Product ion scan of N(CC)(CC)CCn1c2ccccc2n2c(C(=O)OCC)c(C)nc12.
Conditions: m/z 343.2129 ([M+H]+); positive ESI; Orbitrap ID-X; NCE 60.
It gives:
44.0493	19	C2H6N+
72.0804	35	C4H10N+
100.1116	100	C6H14N+
